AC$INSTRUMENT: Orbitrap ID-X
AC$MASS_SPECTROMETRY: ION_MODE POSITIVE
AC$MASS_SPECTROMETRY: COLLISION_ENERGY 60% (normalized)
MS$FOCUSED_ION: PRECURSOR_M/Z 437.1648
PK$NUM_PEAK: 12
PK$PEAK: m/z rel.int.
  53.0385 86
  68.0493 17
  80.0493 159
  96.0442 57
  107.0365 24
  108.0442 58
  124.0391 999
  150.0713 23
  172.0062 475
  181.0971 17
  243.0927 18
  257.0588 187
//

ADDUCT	[M+H]+
FORMULA	C20H25FN4O4S
PRECURSOR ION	C20H26FN4O4S+
FRAGMENTS	257.0588 C10H13N2O4S+; 172.0062 C6H6NO3S+; 108.0442 C6H6NO+; 96.0442 C5H6NO+; 80.0493 C5H6N+; 53.0385 C4H5+
NAME	4-({5-[4-(4-FLUOROPHENYL)PIPERAZINE-1-CARBONYL]-1-METHYL-1H-PYRROL-3-YL}SULFONYL)MORPHOLINE
SMILES	Cn1cc(S(=O)(=O)N2CCOCC2)cc1C(=O)N1CCN(c2ccc(F)cc2)CC1
